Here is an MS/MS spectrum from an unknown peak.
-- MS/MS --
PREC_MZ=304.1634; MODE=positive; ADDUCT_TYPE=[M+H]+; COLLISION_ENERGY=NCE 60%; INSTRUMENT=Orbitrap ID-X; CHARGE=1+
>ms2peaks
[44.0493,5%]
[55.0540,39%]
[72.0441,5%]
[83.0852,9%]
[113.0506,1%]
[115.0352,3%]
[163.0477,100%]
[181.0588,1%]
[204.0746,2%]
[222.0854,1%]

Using [M+H]+, the arithmetic 304.1634 - 1.0073 gives 303.1561 Da for M.
5 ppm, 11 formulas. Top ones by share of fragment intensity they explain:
C14H20F3N3O +0.9 ppm, 100%
C12H17N9O +1.7 ppm, 98%
C9H18FN9O2 -2.1 ppm, 37%
C12H25N5S2 +3.3 ppm, 93%
The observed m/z 113.0506 matches C5H6FN2+, which is contained in C14H20F3N3O and absent from C12H17N9O.
C14H20F3N3O accounts for the largest share of fragment intensity and is selected (+0.9 ppm, RDBE 5).
Product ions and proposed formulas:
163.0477 C6H6F3N2+, loss of C8H15NO
83.0852 C6H11+, loss of C8H10F3N3O
72.0441 C3H6NO+, loss of C11H15F3N2
55.0540 C4H7+, loss of C10H14F3N3O
44.0493 C2H6N+, loss of C12H15F3N2O
Matched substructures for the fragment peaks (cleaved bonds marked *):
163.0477 *Cn1nc(C(F)(F)F)cc1C
83.0852 *C1CCCCC1
72.0441 *CC(=O)N(*)C
Identity: N-cyclohexyl-N-methyl-2-[5-methyl-3-(trifluoromethyl)-1H-pyrazol-1-yl]acetamide, C14H20F3N3O, structure Cc1cc(C(F)(F)F)nn1CC(=O)N(C)C1CCCCC1.
Some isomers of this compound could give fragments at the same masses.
